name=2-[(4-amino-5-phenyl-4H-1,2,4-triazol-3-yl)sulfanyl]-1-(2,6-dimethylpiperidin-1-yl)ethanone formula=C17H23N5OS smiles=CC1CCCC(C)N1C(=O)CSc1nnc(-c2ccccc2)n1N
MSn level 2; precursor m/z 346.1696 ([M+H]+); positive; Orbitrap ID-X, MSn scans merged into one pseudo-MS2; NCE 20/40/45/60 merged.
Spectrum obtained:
51.023	6	C4H3+
69.070	9	C5H9+
103.054	8
104.049	18	C7H6N+
105.033	9	C7H5O+
112.112	41	C7H14N+
114.128	11	C7H16N+
131.060	27
161.082	9	C8H9N4+
205.054	13	C9H9N4S+
233.049	71	C10H9N4OS+
346.170	100	C17H24N5OS+
